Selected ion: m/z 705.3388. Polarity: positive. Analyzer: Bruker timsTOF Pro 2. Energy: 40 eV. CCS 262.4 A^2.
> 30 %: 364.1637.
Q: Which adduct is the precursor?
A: [2M+Na]+
Q: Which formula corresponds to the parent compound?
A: C19H23N3O3
Q: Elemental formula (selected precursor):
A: C38H46N6NaO6+
